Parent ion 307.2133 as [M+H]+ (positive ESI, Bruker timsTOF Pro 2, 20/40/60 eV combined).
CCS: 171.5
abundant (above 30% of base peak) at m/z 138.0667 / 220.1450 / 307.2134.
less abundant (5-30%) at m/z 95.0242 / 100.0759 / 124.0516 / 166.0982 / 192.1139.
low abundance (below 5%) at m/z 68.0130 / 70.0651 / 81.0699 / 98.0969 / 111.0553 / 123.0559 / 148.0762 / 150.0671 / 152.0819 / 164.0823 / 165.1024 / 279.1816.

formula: C16H26N4O2
groups: tertiary amine, piperidine, morpholine, pyrimidine
smiles: C1CCN(c2cc(OCC)ncn2)CC1CN1CCOCC1
